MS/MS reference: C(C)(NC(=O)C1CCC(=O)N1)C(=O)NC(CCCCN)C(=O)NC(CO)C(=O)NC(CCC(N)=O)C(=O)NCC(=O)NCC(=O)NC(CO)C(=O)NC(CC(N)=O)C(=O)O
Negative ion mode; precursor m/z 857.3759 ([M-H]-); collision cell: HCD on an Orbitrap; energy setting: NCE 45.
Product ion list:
383.2043 41
372.1621 28
326.1824 66
315.1412 32
308.1719 22
298.1147 22
294.1207 19
258.1198 24
241.0930 23
198.0874 100
187.0827 42
184.0718 37
181.0610 27
180.0770 22
127.0505 47
114.0191 22
